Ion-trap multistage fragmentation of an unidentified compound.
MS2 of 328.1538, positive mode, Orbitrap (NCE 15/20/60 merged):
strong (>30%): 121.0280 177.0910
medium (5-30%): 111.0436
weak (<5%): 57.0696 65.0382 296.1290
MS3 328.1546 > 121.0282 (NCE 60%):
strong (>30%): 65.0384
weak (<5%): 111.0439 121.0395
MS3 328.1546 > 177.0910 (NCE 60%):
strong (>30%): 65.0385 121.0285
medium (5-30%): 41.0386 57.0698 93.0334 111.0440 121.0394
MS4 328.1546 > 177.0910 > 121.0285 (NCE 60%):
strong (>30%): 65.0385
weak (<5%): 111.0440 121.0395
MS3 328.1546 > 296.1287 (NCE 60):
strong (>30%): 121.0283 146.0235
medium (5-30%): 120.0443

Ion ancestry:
C19H22NO4+ -(C12H17NO2)-> C7H5O2+
C19H22NO4+ -(C8H9NO2)-> C11H13O2+ -(C4H8)-> C7H5O2+
C19H22NO4+ -(CH4O)-> C18H18NO3+
Precursor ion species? [M+H]+
Give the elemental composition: C19H21NO4
Canonical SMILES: COC(=O)c1ccccc1NC(=O)c1ccc(OCC(C)C)cc1
